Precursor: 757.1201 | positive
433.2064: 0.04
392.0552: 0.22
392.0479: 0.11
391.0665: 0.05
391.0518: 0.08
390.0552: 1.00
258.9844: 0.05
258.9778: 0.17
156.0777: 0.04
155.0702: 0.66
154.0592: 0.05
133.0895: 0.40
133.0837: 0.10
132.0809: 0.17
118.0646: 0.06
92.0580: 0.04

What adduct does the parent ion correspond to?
[2M+Na]+
What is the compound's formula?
C17H18ClNO4S
What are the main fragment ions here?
156.0777 C9H11NNa+; 133.0895 C9H11N+; 132.0809 C9H10N+; 118.0646 C8H8N+
Best-matching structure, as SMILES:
COc1cc(S(=O)(=O)N2c3ccccc3CC2C)c(OC)cc1Cl
What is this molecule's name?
1-(4-chloro-2,5-dimethoxybenzenesulfonyl)-2-methyl-2,3-dihydro-1H-indole
Instrument:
Bruker timsTOF Pro 2
Which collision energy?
60 eV
CCS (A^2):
255.6
